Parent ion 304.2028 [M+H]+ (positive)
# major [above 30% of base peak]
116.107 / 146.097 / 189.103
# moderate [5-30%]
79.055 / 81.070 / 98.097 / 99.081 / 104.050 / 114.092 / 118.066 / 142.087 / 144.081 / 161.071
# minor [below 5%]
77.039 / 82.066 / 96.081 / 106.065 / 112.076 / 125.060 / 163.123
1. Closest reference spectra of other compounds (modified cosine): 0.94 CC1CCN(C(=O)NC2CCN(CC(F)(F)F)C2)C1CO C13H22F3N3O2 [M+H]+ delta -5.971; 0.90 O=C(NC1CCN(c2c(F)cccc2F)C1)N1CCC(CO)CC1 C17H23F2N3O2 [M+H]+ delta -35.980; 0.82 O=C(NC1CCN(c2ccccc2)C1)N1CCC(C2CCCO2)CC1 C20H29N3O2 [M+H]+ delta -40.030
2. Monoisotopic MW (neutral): 303.1947
3. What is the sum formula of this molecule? C17H25N3O2
4. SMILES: CC1CCN(C(=O)NC2CCN(c3ccccc3)C2)C1CO
5. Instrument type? Bruker timsTOF Pro 2
6. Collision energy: 40 eV
7. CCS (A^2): 175.0
